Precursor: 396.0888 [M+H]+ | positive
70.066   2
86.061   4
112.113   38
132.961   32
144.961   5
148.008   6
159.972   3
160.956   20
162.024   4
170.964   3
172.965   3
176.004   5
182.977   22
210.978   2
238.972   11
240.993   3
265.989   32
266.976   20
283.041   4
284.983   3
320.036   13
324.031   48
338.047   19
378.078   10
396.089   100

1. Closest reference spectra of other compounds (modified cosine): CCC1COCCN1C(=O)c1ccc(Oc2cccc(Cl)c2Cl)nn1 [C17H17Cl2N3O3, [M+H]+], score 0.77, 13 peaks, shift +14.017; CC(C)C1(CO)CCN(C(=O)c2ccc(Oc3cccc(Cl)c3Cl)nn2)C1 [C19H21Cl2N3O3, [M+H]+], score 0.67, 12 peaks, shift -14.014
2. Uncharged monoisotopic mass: 395.0803
3. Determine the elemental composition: C18H19Cl2N3O3
4. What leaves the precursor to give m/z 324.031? C4H8O
5. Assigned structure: CC1COC(C)(C)CN1C(=O)c1ccc(Oc2cccc(Cl)c2Cl)nn1
6. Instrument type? Bruker timsTOF Pro 2
7. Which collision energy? 20/40/60 eV combined
8. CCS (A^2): 194.7
